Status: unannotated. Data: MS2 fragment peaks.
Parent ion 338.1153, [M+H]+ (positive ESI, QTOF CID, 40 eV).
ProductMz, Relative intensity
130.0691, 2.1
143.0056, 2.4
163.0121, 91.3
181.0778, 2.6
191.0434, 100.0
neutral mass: 337.1072
precursor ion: C13H19F3N3O2S+
fragments: 191.0434 C7H6F3N2O+, 163.0121 C5H2F3N2O+
formula: C13H18F3N3O2S
rdbe: 5
groups: amide; pyrazole; trifluoromethyl
smiles: CCn1cc(C(=O)N2CC(C)S(=O)C(C)C2)c(C(F)(F)F)n1
